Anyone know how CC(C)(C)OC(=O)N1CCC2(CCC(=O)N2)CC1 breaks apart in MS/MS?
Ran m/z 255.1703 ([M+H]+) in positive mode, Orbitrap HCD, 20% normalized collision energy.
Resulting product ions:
199.1074 ... 100 "C9H15N2O3+"
126.0908 ... 23 "C7H12NO+"
181.0969 ... 15 "C9H13N2O2+"
155.1175 ... 8 "C8H15N2O+"
174.0298 ... 3
